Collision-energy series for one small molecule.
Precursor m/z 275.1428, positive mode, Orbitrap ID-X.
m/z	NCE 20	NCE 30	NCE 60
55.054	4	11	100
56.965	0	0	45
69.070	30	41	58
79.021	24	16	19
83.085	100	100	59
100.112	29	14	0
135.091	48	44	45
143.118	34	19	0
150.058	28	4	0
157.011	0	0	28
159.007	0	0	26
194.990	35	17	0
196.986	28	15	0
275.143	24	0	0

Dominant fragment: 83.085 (C6H11+) at low energy, 55.054 (C4H7+) at high energy.
- Precursor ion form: [M+H]+
- Molecular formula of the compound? C12H22N2O3S
- SMILES: S(=O)(=O)(NC(=O)NCC1CCCC1)C1CCCC1
